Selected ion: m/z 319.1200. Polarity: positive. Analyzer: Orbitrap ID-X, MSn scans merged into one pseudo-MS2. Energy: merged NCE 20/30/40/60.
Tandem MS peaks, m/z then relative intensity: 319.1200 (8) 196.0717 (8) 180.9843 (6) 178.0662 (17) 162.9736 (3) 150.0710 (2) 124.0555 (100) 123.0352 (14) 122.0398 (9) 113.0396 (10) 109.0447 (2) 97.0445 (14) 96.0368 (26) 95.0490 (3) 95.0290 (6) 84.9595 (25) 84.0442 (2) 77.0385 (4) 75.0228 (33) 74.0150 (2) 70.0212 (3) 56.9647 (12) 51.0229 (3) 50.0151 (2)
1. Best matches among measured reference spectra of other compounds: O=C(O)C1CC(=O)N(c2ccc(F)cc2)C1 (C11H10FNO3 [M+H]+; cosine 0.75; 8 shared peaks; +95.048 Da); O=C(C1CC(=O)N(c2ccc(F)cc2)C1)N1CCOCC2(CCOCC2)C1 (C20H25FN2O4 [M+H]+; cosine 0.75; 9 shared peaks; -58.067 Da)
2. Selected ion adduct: [M+H]+
3. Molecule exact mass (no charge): 318.1128
4. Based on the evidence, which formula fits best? C15H15FN4O3
5. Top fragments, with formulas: 196.0717 C8H10N3O3+; 178.0662 C10H9FNO+; 124.0555 C7H7FN+; 122.0398 C7H5FN+; 97.0445 C6H6F+; 96.0368 C6H5F+; 95.0290 C6H4F+; 75.0228 C6H3+
6. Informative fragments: 77.0385 = phenyl
7. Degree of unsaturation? 10
8. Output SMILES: Cc1noc(CNC(=O)C2CC(=O)N(c3ccc(F)cc3)C2)n1
